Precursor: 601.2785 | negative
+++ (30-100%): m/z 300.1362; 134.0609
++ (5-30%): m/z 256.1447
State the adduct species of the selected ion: [2M-H]-
Which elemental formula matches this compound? C16H19N3O3
Assigned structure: Cc1ccc(C(=O)NCc2c(C)nn(C)c2C)cc1C(=O)O
Which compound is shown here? 2-methyl-5-{[(1,3,5-trimethyl-1H-pyrazol-4-yl)methyl]carbamoyl}benzoic acid
MS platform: Bruker timsTOF Pro 2
Collision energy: stepped 20/40/60 eV
Collision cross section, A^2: 252.1
